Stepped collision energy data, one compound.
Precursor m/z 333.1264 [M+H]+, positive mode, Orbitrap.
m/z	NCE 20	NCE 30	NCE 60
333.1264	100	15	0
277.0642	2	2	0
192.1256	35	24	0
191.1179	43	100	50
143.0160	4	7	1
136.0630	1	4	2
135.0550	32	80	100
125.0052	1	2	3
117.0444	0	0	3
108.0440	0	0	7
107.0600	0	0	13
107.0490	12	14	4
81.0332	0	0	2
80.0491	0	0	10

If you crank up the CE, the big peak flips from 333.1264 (C17H21N2O3S+) to 135.0550 (C7H7N2O+).
{"fragments": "192.1256 C11H16N2O+; 191.1179 C11H15N2O+; 135.0550 C7H7N2O+; 107.0600 C6H7N2+; 107.0490 C7H7O+", "formula": "C17H20N2O3S", "smiles": "CCCCOc1ccc(C=NNS(=O)(=O)c2ccccc2)cc1"}
